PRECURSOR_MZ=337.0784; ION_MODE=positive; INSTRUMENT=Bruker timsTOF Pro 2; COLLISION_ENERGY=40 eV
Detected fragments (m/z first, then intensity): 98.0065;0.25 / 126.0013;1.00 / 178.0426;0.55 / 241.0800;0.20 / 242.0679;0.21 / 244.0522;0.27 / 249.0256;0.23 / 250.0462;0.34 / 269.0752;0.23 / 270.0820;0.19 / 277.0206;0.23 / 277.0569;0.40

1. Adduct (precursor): [M+H]+
2. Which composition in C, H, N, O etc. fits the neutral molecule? C16H17ClN2O2S
3. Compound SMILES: COCc1ncsc1C(=O)N1CCCc2cc(Cl)cc(C)c21
